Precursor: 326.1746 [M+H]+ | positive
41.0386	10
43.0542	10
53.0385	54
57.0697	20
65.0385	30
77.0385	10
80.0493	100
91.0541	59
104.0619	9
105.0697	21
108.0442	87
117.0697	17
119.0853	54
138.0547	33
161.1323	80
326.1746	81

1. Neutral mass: 325.1678
2. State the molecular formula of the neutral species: C20H23NO3
3. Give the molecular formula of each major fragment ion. 161.1323 C12H17+; 119.0853 C9H11+; 108.0442 C6H6NO+; 91.0541 C7H7+; 80.0493 C5H6N+
4. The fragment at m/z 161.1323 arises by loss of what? C8H7NO3
5. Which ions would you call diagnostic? 91.0541 = benzyl/tropylium; 77.0385 = phenyl; 57.0697 = butyl cation
6. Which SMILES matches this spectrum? CC(C)Cc1ccc(C(C)C(=O)Nc2ccc3c(c2)OCO3)cc1
7. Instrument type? Orbitrap ID-X, MSn scans merged into one pseudo-MS2
8. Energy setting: merged NCE 20/40/45/60
